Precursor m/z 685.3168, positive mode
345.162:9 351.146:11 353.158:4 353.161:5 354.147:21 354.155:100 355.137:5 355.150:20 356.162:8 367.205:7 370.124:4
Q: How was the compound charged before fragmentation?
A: [2M+Na]+
Q: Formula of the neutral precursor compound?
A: C16H21N5O3
Q: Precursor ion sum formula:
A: C32H42N10NaO6+
Q: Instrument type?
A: Bruker timsTOF Pro 2
Q: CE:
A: 20 eV
Q: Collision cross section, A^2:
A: 261.6
